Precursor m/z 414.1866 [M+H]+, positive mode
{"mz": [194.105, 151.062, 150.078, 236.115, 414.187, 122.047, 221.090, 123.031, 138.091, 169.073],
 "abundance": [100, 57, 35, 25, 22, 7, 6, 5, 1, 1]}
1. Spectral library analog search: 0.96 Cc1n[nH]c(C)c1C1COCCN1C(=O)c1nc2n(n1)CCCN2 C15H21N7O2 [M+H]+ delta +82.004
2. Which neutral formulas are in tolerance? C17H22F3N7O2 (+1.5 ppm), C16H26F3N3O6 (+4.7 ppm), C14H26F3N7O2S (-6.7 ppm); 110 CHNOPSFCl formulas within 10 ppm
3. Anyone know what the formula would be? C17H22F3N7O2
4. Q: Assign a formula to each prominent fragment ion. 236.115 C10H14N5O2+; 221.090 C9H12F3N2O+; 123.031 C4H3N4O+; 122.047 C4H4N5+
5. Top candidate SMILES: Cc1nn(CC(F)(F)F)c(C)c1C1COCCN1C(=O)c1nc2n(n1)CCCN2
6. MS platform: Bruker timsTOF Pro 2
7. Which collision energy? stepped 20/40/60 eV
8. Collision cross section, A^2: 186.3
